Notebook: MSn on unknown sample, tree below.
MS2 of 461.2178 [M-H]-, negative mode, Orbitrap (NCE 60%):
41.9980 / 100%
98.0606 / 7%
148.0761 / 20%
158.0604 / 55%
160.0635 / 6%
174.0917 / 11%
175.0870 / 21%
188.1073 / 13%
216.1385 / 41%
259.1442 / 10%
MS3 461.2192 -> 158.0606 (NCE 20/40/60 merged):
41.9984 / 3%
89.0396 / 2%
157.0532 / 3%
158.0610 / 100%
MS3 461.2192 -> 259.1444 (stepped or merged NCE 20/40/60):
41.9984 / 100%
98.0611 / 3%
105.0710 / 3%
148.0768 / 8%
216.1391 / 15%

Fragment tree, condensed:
C26H29N4O4- -(C16H21N3O3)-> C10H8NO-
C26H29N4O4- -(C11H10N2O2)-> C15H19N2O2-
formula: C26H30N4O4
smiles: Cc1cc(C)cc(C(=O)N2CCCC(C(=O)NCc3cccc(C4(C)NC(=O)NC4=O)c3)C2)c1
